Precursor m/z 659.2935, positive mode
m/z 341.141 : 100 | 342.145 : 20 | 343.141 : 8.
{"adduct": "[2M+Na]+", "formula": "C16H22N4OS", "fragments": "341.141 C16H22N4NaOS+", "rdbe": "8", "instrument": "Bruker timsTOF Pro 2", "collision_energy": "40 eV", "ccs": "254.6"}
